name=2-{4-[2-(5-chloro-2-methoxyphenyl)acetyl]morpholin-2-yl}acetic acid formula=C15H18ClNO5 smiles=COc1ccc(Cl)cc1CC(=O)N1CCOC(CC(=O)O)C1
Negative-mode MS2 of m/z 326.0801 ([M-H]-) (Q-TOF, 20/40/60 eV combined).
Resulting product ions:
strong (>30%): 144.066 [C6H10NO3-]
medium (5-30%): 140.003 [C7H5ClO-] 155.027 [C8H8ClO-] 165.982 [C8H3ClO2-] 181.006 [C9H6ClO2-] 326.080 [C15H17ClNO5-]
